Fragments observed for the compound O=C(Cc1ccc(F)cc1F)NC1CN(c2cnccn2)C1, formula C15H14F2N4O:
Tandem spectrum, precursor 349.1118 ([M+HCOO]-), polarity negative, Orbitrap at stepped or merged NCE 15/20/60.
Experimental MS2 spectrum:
strong (>30%): 127.0357 150.0353 283.0990 303.1053
medium (5-30%): 44.9977 149.0274
weak (<5%): 94.0405 107.0296 111.0245 134.0404
